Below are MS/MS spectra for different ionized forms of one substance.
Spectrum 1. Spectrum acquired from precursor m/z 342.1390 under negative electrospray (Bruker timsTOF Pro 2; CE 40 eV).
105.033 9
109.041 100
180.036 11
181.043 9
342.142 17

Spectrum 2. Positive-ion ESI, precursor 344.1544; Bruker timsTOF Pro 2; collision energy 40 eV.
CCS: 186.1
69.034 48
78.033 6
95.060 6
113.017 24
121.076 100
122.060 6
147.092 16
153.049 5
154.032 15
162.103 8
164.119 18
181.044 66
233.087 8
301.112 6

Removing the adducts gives 343.1463 from 342.1390 as [M-H]-; 343.1471 from 344.1544 as [M+H]+.
{"formula": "C17H21N5OS", "fragments": "from the [M-H]- precursor, 181.043 C8H9N2OS-", "smiles": "O=C(Nc1nc(CN2CCN(c3ccccn3)CC2)cs1)C1CC1"}
